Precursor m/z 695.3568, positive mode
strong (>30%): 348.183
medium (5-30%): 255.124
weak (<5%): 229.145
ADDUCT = [2M+H]+
FORMULA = C20H21N5O
SMILES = O=C(Nc1ccccc1)Nc1ccc(-c2nnc3n2CCCCC3)cc1
INSTRUMENT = Bruker timsTOF Pro 2
COLLISION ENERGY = 20/40/60 eV combined
CCS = 277.8
